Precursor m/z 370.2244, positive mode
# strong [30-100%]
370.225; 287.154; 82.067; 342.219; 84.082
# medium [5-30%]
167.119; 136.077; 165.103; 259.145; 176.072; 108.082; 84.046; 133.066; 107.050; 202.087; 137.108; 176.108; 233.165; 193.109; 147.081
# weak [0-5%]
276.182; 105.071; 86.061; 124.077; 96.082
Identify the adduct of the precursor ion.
[M+H]+
What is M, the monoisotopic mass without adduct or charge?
369.2165
Deduce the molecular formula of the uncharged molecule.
C20H27N5O2
Note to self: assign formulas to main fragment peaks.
202.087 C12H12NO2+; 176.108 C11H14NO+; 176.072 C10H10NO2+; 133.066 C9H9O+; 107.050 C7H7O+; 84.082 C5H10N+; 84.046 C4H6NO+; 82.067 C5H8N+
Lost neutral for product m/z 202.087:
C8H16N4
Structure, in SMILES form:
Cc1c(C(=O)N2CCC(Oc3ccccc3)CC2)nnn1C1CCNCC1
Instrument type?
Bruker timsTOF Pro 2
Which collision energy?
stepped 20/40/60 eV
CCS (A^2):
208.3
